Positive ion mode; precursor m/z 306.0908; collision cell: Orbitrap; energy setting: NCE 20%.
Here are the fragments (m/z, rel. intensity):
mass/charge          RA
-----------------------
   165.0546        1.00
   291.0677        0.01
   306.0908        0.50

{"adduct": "[M+H]+", "neutral_mass": "305.0834", "candidate_formulas": "C14H15N3O3S (+0.4 ppm), C12H9F2N7O (-0.5 ppm), C9H18F2NO6P (-1.5 ppm), C7H21ClN5O2PS (-2.3 ppm), C10H19F3NO2PS (+3.0 ppm); 28 CHNOPSFCl formulas within 5 ppm", "formula": "C14H15N3O3S", "name": "N-(5-cyclopropyl-1,3,4-thiadiazol-2-yl)-2,3-dimethoxybenzamide", "smiles": "C1CC1c1nnc(NC(=O)c2cccc(OC)c2OC)s1"}
